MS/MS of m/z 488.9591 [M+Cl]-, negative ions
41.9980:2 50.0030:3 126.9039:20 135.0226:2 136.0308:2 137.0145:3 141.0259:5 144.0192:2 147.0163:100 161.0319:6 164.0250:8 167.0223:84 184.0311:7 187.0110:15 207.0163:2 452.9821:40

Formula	C14H11F4IN4O
Smiles	O=C(Cn1nc(C(F)F)cc1C(F)F)NN=Cc1cccc(I)c1
Instrument	Orbitrap ID-X
Collision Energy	merged NCE 15/20/60
